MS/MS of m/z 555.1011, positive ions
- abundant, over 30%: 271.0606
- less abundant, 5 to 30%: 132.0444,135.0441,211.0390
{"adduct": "[M+Na]+", "formula": "C27H20N2O10", "precursor_ion": "C27H20N2NaO10+", "fragments": "271.0606 C15H11O5+; 211.0390 C13H7O3+; 135.0441 C8H7O2+; 132.0444 C8H6NO+", "name": "Dethiosecoemestrin", "smiles": "COc1ccc(C(=O)OC2C=COC=C3C=C4C(=O)N(C)C(=O)C(=O)N4C32)cc1Oc1cc(C=O)ccc1O", "main_genus": "Aspergillus", "instrument": "Orbitrap ID-X", "collision_energy": "NCE 60"}
